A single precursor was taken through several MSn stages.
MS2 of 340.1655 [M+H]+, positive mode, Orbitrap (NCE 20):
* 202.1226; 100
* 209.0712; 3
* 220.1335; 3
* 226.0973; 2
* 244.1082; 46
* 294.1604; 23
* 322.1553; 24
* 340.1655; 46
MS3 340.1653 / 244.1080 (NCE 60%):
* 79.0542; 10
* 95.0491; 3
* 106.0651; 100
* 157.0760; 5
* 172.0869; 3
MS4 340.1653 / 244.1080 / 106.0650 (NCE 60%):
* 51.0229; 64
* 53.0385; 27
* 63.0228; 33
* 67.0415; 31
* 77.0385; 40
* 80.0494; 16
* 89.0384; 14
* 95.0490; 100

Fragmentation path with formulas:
C19H22N3O3+, minus C6H8O gives C13H14N3O2+, minus C6H6N2O2 gives C7H8N+
Formula	C19H21N3O3
Smiles	C1CCCC1C(=O)Nc1cccc(CNc2cccc(C(=O)O)n2)c1
